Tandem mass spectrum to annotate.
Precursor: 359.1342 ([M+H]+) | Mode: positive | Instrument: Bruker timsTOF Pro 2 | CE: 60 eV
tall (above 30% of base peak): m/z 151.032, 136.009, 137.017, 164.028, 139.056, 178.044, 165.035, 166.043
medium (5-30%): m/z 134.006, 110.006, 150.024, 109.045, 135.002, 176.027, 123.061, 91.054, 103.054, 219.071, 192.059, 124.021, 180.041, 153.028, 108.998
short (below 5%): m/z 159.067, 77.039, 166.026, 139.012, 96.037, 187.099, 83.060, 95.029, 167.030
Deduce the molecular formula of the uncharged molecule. C18H19FN4OS. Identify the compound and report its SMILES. OCc1ccc(F)c(CN2CCN(c3ncnc4ccsc34)CC2)c1.
